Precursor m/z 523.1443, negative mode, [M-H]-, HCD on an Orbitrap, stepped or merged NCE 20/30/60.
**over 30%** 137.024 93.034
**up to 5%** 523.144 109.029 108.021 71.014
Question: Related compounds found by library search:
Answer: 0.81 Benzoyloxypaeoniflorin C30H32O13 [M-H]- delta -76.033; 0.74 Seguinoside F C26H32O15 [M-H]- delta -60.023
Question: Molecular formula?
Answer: C24H28O13
Question: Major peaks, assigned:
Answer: 137.024 C7H5O3-, 93.034 C6H5O-
Question: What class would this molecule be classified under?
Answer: Organic oxygen compounds > Organooxygen compounds > Carbohydrates and carbohydrate conjugates
Question: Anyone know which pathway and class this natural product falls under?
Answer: Terpenoids; Meroterpenoids; Meromonoterpenoids
Question: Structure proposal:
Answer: O=C(OCC1(O)COC(OC2C(Oc3ccc(O)cc3)OC(CO)C(O)C2O)C1O)c1ccc(O)cc1
Question: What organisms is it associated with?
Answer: Myrsine seguinii
